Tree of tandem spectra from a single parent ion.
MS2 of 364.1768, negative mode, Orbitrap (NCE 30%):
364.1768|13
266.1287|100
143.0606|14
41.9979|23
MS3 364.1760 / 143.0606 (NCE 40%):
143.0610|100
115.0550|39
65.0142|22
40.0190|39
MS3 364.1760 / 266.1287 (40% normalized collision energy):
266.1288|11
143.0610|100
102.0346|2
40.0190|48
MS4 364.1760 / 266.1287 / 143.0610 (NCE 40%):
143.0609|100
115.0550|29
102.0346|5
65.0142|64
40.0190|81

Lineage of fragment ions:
C20H22N5O2-, minus C11H15N3O2 gives C9H7N2-
C20H22N5O2-, minus C4H6N2O gives C16H16N3O-, minus C7H9NO gives C9H7N2-
- Ion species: [M-H]-
- Neutral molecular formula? C20H23N5O2
- Name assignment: N-[1-(3-ETHYL-1,2,4-OXADIAZOL-5-YL)CYCLOHEXYL]-3-PHENYL-1H-PYRAZOLE-5-CARBOXAMIDE
- In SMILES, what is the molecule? c1(C2(NC(=O)c3cc(-c4ccccc4)n[nH]3)CCCCC2)nc(CC)no1
